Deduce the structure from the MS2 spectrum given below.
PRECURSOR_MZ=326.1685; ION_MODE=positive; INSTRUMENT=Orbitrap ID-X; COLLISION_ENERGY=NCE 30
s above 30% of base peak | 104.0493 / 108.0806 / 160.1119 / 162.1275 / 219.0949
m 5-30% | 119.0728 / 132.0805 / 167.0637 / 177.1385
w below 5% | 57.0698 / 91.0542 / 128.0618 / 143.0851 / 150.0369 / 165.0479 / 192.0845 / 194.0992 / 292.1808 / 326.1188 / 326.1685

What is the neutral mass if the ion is [M+H]+? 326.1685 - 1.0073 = 325.1612 Da.
formula_candidates=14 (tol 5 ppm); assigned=C19H23N3S; error=-0.1 ppm; rdbe=10
My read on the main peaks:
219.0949 C12H15N2S+, loss of C7H9N
167.0637 C8H11N2S+, loss of C11H13N
162.1275 C11H16N+, loss of C8H8N2S
160.1119 C11H14N+, loss of C8H10N2S
119.0728 C8H9N+, loss of C11H15N2S
108.0806 C7H10N+, loss of C12H14N2S
104.0493 C7H6N+, loss of C12H18N2S
Which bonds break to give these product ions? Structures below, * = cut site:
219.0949 *C(=S)NN=C(CCCC)c1ccccc1
167.0637 *NC(=S)Nc1cccc(C)c1
162.1275 *N=C(CCCC)c1ccccc1
160.1119 *N=C(CCCC)c1ccccc1
Conclusion: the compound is CCCCC(=NNC(=S)Nc1cccc(C)c1)c1ccccc1, formula C19H23N3S.
